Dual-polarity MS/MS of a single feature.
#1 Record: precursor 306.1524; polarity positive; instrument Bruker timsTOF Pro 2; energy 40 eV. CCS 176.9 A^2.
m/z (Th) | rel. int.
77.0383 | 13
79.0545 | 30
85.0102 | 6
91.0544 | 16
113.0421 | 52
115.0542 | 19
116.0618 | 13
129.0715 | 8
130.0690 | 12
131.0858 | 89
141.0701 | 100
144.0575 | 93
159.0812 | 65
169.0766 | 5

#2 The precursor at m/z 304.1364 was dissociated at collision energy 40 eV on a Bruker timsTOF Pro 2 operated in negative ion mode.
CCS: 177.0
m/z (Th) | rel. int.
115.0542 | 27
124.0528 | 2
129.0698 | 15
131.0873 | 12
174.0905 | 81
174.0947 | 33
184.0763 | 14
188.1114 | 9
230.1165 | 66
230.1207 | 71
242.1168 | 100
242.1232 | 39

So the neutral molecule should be 305.1451 from 306.1524 as [M+H]+; 305.1437 from 304.1364 as [M-H]-.
formula	C17H23NO2S
fragments	from the [M+H]+ precursor, 159.0812 C11H11O+; 144.0575 C10H8O+; 141.0701 C11H9+; 131.0858 C10H11+; 113.0421 C6H9S+
smiles	Cc1ccccc1C1CC1C(=O)NCC1(O)CCSCC1
name	N-[(4-hydroxythian-4-yl)methyl]-2-(2-methylphenyl)cyclopropane-1-carboxamide
